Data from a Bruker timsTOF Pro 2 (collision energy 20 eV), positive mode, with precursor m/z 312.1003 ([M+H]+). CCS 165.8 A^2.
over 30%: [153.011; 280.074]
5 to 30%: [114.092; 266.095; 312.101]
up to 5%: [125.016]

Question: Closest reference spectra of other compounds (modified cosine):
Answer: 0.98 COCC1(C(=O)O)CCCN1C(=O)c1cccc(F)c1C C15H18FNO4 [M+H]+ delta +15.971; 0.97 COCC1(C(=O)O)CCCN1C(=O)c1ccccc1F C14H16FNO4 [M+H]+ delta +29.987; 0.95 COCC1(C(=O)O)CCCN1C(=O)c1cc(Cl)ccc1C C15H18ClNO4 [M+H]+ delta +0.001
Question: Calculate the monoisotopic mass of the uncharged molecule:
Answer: 311.0924
Question: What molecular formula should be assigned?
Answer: C15H18ClNO4
Question: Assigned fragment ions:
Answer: 280.074 C14H15ClNO3+, 266.095 C14H17ClNO2+, 153.011 C8H6ClO+
Question: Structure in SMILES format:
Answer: COCC1(C(=O)O)CCCN1C(=O)c1cccc(Cl)c1C
